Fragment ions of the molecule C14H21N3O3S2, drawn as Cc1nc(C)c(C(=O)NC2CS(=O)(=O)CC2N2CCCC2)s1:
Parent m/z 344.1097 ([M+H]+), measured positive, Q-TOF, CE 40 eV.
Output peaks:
LARGE (> 30 %): [112.022 127.036 139.033 140.017 273.036]
MEDIUM (5–30 %): [72.081 105.070 119.073 246.110]
SMALL (≤ 5 %): [70.995 124.112 142.013 165.048 275.033]
